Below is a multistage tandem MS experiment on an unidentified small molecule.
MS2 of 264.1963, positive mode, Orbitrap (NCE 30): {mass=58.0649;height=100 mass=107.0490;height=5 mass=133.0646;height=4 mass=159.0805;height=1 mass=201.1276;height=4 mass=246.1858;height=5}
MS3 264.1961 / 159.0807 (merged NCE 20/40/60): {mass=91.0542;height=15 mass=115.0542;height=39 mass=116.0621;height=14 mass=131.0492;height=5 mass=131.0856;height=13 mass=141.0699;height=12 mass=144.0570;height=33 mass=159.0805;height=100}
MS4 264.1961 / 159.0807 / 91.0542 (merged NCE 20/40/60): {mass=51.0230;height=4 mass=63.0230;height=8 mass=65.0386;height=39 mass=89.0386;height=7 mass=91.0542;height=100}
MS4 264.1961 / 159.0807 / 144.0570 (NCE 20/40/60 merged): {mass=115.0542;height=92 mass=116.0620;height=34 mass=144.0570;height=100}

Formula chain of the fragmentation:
C16H26NO2+, minus C5H15NO gives C11H11O+, minus C4H4O gives C7H7+
C16H26NO2+, minus C5H15NO gives C11H11O+, minus CH3 gives C10H8O+
Adduct	[M+H]+
Formula	C16H25NO2
Smiles	CN(C)CC(c1ccc(O)cc1)C1(O)CCCCC1
Name	Desvenlafaxine
